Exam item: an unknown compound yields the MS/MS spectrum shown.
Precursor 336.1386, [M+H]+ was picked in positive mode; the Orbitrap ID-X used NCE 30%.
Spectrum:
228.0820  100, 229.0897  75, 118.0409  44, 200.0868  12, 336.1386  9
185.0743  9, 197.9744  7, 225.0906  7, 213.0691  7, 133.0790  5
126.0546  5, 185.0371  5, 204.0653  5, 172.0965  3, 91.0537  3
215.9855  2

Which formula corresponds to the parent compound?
C21H18FNO2
Identity:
N-(4-fluorophenyl)-4-[(3-methylphenoxy)methyl]benzamide
In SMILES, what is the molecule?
Cc1cccc(OCc2ccc(C(=O)Nc3ccc(F)cc3)cc2)c1
